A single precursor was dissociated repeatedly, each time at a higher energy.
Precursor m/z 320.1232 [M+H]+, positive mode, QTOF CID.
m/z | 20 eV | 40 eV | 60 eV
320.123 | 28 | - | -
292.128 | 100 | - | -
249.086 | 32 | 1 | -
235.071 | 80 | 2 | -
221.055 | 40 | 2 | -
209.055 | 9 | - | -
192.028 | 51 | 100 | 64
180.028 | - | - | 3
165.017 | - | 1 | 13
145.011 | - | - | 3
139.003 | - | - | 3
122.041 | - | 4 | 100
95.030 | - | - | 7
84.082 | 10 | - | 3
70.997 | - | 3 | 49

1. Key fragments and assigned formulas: 292.128 C15H19FN3S+; 249.086 C13H14FN2S+; 235.071 C12H12FN2S+; 221.055 C11H10FN2S+; 192.028 C10H7FNS+
2. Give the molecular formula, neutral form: C16H18FN3OS
3. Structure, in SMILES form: c1(-c2nc(CN3CCCNC(=O)C3C)cs2)ccc(F)cc1
